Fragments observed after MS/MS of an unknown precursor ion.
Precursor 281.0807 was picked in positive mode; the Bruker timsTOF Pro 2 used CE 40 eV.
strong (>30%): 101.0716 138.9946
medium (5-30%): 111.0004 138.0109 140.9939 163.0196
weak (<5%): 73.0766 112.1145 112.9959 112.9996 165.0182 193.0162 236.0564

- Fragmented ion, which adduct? [M+H]+
- Theoretical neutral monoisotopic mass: 280.0727
- Elemental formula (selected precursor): C12H14ClN4O2+
- Which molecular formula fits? C12H13ClN4O2
- Rings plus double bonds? 8
- Functional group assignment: amide, tertiary amine, benzene ring, aryl chloride
- Compound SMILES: CN(CC(N)=O)Cc1noc(-c2ccc(Cl)cc2)n1
